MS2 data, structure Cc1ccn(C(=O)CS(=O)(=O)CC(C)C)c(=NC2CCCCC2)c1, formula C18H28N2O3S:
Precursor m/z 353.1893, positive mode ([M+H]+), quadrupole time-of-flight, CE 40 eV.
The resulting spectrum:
strong, > 30 %: 109.0765 [C6H9N2+]	108.0687 [C6H8N2+]	150.0792 [C8H10N2O+]	149.0716 [C8H9N2O+]
medium, 5–30 %: 271.1116 [C12H19N2O3S+]	92.0498 [C6H6N+]	135.0560 [C7H7N2O+]	191.1550 [C12H19N2+]	133.0764 [C8H9N2+]
weak, ≤ 5 %: 121.0766 [C7H9N2+]	110.0605	83.0856 [C6H11+]	81.0573	165.0657
Collision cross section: 186.8
